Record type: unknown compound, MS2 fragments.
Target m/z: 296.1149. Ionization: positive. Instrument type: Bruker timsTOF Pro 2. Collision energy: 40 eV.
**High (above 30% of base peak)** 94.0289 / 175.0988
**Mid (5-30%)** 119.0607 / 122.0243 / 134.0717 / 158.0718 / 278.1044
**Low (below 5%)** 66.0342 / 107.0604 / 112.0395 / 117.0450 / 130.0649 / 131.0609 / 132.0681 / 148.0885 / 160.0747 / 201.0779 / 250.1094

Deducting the [M+H]+ adduct from the precursor gives 296.1149 - 1.0073 = 295.1076 Da.
Entry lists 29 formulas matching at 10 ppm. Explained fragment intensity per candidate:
C12H14FN5O3 -1.5 ppm, 100%
C15H13N5O2 +2.4 ppm, 100%
C13H18N3O3P -3.2 ppm, 100%
C14H18ClN3O2 -3.8 ppm, 100%
C10H14ClN9 +5.3 ppm, 96%
Tie-break: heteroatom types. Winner C15H13N5O2 (+2.4 ppm, RDBE 12); runner-up C12H14FN5O3 needs more element kinds.
Assigned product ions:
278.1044 C15H12N5O+, loss of water (H2O)
201.0779 C10H9N4O+, loss of C5H5NO
175.0988 C9H11N4+, loss of C6H3NO2
158.0718 C9H8N3+, loss of C6H6N2O2
122.0243 C6H4NO2+, loss of C9H10N4
94.0289 C5H4NO+, loss of C10H10N4O
Substructures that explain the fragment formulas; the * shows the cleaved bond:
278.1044 *c1cccnc1C(=O)Nc1cccc(-c2ncn(C)n2)c1
201.0779 *C(=O)Nc1cccc(-c2ncn(C)n2)c1
175.0988 *Nc1cccc(-c2ncn(C)n2)c1
158.0718 *c1cccc(-c2ncn(C)n2)c1
The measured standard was 3-hydroxy-N-[3-(1-methyl-1H-1,2,4-triazol-3-yl)phenyl]pyridine-2-carboxamide (C15H13N5O2), SMILES Cn1cnc(-c2cccc(NC(=O)c3ncccc3O)c2)n1.
